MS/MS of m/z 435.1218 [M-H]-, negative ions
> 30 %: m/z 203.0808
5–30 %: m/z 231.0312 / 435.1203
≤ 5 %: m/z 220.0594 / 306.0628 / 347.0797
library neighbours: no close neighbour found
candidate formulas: C13H21FN8O6S (+0.5 ppm), C16H18ClFN10O2 (+0.9 ppm), C23H21ClN4O3 (-2.6 ppm); 135 CHNOPSFCl formulas within 5 ppm
formula: C23H21ClN4O3
groups: carboxylic acid; amide; benzene ring; indole; pyrazole; aryl chloride
smiles: Cc1[nH]nc(-c2ccc(Cl)cc2)c1CC(=O)NC(Cc1c[nH]c2ccccc12)C(=O)O
instrument: Orbitrap ID-X
collision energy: NCE 20
